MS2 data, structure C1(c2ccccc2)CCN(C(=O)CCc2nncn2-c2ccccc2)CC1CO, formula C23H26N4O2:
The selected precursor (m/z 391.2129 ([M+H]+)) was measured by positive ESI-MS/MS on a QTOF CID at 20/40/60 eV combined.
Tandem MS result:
dominant	200.083 391.213
intermediate	146.073 158.072 172.088
minor	131.061
Collision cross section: 197.5
